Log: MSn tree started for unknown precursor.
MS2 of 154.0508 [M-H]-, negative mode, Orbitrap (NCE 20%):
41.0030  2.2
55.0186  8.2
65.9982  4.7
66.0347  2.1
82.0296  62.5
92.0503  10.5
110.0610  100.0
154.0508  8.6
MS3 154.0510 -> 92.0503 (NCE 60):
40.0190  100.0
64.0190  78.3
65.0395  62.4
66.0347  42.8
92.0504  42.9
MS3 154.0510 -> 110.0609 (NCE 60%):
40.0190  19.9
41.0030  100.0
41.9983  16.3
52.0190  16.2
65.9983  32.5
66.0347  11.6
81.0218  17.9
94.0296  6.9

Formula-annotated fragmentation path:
C7H8NO3- -(CH2O3)-> C6H6N-
C7H8NO3- -(CO2)-> C6H8NO-
Formula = C7H9NO3
Smiles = CCc1noc(C)c1C(=O)O
